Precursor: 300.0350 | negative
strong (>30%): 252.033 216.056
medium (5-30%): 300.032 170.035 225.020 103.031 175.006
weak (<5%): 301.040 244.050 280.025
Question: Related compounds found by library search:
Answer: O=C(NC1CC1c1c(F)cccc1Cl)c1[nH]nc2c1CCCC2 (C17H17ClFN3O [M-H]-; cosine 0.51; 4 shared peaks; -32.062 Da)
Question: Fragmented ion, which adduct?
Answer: [M-H]-
Question: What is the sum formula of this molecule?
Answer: C15H9ClFN3O
Question: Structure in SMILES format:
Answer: O=c1[nH]c(C=Cc2c(F)cccc2Cl)nc2cnccc12
Question: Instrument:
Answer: Bruker timsTOF Pro 2
Question: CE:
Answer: 40 eV
Question: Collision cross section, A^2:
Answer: 168.5
